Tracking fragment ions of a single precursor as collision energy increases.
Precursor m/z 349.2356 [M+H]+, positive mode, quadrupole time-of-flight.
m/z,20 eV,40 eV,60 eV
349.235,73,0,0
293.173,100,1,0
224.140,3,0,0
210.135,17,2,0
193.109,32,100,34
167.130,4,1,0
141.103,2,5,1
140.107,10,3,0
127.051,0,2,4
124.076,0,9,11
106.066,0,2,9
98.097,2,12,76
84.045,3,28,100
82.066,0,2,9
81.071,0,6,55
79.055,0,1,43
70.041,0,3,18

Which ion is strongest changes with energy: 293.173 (C13H21N6O2+) at the low end, 84.045 (C4H6NO+) at the high end.
Can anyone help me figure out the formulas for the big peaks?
293.173 C13H21N6O2+, 210.135 C9H16N5O+, 193.109 C9H13N4O+, 124.076 C7H10NO+, 98.097 C6H12N+, 84.045 C4H6NO+, 81.071 C6H9+, 79.055 C6H7+
Which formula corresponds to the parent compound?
C17H28N6O2
2D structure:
CC(C)(C)N1CC(NC(=O)N2CCC(Cn3cncn3)CC2)CC1=O
